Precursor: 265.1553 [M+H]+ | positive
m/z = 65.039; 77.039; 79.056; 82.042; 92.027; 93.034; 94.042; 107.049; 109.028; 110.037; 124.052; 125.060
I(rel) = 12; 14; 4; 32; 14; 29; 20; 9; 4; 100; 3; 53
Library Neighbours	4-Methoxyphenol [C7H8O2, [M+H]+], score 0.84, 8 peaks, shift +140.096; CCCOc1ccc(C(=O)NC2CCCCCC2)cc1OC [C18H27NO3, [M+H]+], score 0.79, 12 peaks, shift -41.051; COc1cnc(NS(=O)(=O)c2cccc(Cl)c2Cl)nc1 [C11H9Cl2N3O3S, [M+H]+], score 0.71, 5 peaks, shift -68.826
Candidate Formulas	C7H20N8OS (-0.2 ppm), C14H20N2O3 (+2.4 ppm), C8H21N6O2P (+6.3 ppm), C14H20F4 (-7.9 ppm), C14H23ClF2 (+9.0 ppm); 12 CHNOPSFCl formulas within 10 ppm
Formula	C14H20N2O3
Precursor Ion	C14H21N2O3+
Diagnostic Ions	77.039 = phenyl
Smiles	COc1cccc(OC(C)CNC(=O)NC2CC2)c1
Instrument	Bruker timsTOF Pro 2
Collision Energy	60 eV
